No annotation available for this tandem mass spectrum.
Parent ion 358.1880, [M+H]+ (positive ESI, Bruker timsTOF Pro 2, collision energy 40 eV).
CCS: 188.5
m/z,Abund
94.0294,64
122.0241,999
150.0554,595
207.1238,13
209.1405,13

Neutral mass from [M+H]+: 358.1880 - 1.0073 = 357.1807 Da.
The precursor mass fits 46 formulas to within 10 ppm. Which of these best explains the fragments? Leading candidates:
C15H24FN5O4 -1.4 ppm, 100%
C18H23N5O3 +1.8 ppm, 100%
C17H27NO7 +5.5 ppm, 100%
Coverage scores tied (C18H23N5O3, C17H27NO7); formula set to C18H23N5O3 (+1.8 ppm, RDBE 10).
So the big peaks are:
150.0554 C8H8NO2+, loss of C10H16N4O
122.0241 C6H4NO2+, loss of C12H20N4O
94.0294 C5H4NO+, loss of C13H20N4O2
Best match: CCOc1ccc(C(=O)N2CCC(c3cc(O)nc(N(C)C)n3)C2)cn1 [C18H23N5O3]
